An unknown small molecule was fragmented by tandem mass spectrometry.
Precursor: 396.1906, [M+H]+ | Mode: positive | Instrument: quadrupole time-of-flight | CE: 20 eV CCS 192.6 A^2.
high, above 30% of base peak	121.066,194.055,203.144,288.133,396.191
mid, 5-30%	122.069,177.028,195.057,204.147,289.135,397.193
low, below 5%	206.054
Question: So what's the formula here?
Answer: C20H24F3N3O2
Question: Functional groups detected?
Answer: amide, methoxy, benzene ring, pyrazole, trifluoromethyl
Question: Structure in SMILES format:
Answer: C1CCCCC1(CNC(=O)c1cnn(CC(F)(F)F)c1)c1ccc(OC)cc1
